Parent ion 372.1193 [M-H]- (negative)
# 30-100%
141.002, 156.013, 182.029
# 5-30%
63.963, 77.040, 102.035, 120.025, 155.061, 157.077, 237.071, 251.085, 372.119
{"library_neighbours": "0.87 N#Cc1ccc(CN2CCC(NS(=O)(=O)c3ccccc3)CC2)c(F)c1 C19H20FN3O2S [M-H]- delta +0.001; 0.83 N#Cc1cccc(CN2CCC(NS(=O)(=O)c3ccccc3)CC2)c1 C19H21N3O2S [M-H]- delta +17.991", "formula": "C19H20FN3O2S", "smiles": "N#Cc1ccc(F)c(CN2CCC(NS(=O)(=O)c3ccccc3)CC2)c1", "instrument": "Bruker timsTOF Pro 2", "collision_energy": "40 eV", "ccs": "195.2"}
